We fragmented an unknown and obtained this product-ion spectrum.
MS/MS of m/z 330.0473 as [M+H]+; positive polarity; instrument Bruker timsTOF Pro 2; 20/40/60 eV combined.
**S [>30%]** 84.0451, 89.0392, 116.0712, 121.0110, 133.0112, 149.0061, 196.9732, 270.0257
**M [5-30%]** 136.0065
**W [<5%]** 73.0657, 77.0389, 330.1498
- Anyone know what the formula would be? C13H15NO5S2
- SMILES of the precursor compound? c12ccccc1scc2S(=O)(=O)NC(C)(CO)C(=O)OC
